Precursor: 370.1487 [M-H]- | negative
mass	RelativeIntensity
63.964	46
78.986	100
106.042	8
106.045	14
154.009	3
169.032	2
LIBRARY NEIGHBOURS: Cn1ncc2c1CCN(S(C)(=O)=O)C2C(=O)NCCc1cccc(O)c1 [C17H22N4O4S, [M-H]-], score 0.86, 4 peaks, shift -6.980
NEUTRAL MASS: 371.1555
FORMULA: C21H25NO3S
FRAGMENTS: 78.986 CH3O2S-; 63.964 O2S-
RDBE: 10
SMILES: O=C(NC(C)c1ccc2c(c1)CCCC2)c1ccc(C)c(S(C)(=O)=O)c1
INSTRUMENT: Bruker timsTOF Pro 2
COLLISION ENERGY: 60 eV
CCS: 202.0
